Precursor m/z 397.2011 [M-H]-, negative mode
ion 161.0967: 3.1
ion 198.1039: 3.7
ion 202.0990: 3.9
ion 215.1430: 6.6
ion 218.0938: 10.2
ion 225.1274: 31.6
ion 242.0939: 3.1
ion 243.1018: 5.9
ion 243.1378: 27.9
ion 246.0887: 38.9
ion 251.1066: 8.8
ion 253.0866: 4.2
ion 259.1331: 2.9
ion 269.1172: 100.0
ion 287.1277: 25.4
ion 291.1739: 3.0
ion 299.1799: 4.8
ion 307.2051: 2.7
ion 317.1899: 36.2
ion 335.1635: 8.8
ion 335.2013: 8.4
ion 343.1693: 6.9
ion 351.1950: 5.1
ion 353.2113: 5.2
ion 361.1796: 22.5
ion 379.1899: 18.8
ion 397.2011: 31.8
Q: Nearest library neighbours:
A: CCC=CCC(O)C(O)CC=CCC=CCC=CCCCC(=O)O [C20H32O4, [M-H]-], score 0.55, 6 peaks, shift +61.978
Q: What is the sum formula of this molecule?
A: C24H30O5
Q: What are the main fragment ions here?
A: 317.1899 C23H25O-; 269.1172 C17H17O3-; 246.0887 C14H14O4-
Q: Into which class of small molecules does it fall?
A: Lipids and lipid-like molecules > Fatty Acyls > Fatty alcohols
Q: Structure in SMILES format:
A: CC#CCC(C)C(O)C=CC1C(O)CC2Oc3c(CCCC(=O)O)cccc3C21
Q: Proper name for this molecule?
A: beraprost
Q: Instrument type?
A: Orbitrap ID-X
Q: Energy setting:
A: NCE 30
